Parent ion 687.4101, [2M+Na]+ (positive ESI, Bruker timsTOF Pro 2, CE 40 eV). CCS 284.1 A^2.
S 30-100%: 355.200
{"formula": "C19H28N2O3", "fragments": "355.200 C19H28N2NaO3+"}
